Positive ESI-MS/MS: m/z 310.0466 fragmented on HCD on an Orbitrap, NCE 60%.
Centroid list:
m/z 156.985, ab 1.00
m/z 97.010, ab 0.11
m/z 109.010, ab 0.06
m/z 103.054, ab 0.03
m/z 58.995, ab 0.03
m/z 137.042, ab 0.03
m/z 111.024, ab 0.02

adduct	[M+H]+
neutral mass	309.0390
precursor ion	C15H14ClFNOS+
fragments	156.985 C7H3ClFO+; 109.010 C6H5S+; 97.010 C5H5S+
formula	C15H13ClFNOS
rdbe	9
groups	amide, benzene ring, thiophene, aryl fluoride, aryl chloride
smiles	O=C(NCC1(c2ccsc2)CC1)c1ccc(F)cc1Cl
